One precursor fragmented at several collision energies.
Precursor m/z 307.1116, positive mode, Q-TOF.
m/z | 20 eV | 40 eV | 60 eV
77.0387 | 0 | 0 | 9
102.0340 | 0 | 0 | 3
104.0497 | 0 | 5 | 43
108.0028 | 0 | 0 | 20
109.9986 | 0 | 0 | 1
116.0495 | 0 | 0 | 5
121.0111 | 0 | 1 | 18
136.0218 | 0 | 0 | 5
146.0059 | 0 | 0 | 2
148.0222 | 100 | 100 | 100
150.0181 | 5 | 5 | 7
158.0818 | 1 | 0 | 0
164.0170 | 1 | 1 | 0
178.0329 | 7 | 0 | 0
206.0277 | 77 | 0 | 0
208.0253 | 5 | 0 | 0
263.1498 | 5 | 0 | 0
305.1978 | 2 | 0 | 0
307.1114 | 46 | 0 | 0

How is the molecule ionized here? [M+H]+. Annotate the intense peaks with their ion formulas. 206.0277 C10H8NO2S+, 148.0222 C8H6NS+. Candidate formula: C15H18N2O3S. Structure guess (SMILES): CC1COCCN1C(=O)COCc1nc2ccccc2s1.
